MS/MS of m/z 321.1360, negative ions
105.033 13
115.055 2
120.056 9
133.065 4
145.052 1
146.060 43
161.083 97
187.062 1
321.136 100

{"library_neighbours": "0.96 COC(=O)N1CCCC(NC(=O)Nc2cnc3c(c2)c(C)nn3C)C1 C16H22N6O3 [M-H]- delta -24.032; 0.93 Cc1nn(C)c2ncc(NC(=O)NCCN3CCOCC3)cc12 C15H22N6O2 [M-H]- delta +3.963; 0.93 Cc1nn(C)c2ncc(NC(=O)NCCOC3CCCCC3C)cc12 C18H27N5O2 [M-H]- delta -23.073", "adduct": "[M-H]-", "candidate_formulas": "C18H18N4O2 (+0.9 ppm), C12H24Cl2N6 (-2.1 ppm), C14H26O6S (-5.4 ppm), C11H15FN10O (+5.7 ppm), C12H22F4O5 (+9.1 ppm); 40 CHNOPSFCl formulas within 10 ppm", "formula": "C18H18N4O2", "smiles": "Cc1nn(C)c2ncc(NC(=O)C3OCCc4ccccc43)cc12", "instrument": "Bruker timsTOF Pro 2", "collision_energy": "stepped 20/40/60 eV", "ccs": "183.1"}
